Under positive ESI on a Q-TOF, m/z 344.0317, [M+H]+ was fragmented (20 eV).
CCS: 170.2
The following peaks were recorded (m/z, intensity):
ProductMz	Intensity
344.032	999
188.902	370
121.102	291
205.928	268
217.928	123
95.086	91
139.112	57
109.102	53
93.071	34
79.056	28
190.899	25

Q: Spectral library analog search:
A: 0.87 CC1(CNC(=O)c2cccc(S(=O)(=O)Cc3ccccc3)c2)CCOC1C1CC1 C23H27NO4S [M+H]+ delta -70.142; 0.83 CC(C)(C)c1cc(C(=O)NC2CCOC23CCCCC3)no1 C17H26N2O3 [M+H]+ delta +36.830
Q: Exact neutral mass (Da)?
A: 343.0242
Q: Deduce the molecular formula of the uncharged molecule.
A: C14H18BrNO2S
Q: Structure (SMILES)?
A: O=C(NCC1CCC12CCOCC2)c1cc(Br)cs1
